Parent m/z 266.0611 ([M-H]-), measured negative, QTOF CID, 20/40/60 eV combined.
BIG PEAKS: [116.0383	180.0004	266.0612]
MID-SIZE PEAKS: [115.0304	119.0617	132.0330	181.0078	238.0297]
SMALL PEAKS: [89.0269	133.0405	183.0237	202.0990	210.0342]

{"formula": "C11H13N3O3S", "fragments": "238.0297 C9H8N3O3S-; 181.0078 C7H5N2O2S-; 180.0004 C7H4N2O2S-; 116.0383 C7H4N2-; 115.0304 C7H3N2-", "neutral_losses": "C2H4 (ethylene) to 238.0297", "groups": "alcohol, nitrile, sulfonamide, pyridine, pyrrolidine", "smiles": "Cc1ncc(S(=O)(=O)N2CCC(O)C2)cc1C#N", "name": "5-{[(3R)-3-hydroxypyrrolidin-1-yl]sulfonyl}-2-methylpyridine-3-carbonitrile"}
